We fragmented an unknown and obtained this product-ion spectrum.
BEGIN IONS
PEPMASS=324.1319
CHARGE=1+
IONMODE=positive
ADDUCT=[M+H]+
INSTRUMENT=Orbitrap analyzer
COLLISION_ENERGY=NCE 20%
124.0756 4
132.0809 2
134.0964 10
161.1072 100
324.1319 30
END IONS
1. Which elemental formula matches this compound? C16H16F3N3O
2. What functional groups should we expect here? tertiary amine, pyridine, trifluoromethyl
3. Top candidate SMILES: Cc1cccc(CN2CC(Oc3ccnc(C(F)(F)F)c3)C2)n1
